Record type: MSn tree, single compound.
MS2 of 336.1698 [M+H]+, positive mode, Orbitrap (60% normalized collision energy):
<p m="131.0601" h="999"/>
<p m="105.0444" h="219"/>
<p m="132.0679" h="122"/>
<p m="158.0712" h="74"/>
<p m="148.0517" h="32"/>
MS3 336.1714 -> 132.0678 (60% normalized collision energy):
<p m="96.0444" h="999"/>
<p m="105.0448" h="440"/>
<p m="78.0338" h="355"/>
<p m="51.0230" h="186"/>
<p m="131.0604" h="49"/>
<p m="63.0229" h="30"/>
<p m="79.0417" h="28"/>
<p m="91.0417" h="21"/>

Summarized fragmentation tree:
C20H22N3O2+ -(C12H14NO2)-> C8H8N2+
{"formula": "C20H21N3O2", "smiles": "O=C(Nc1cccc(OCc2cn3ccccc3n2)c1)C1CCCC1"}
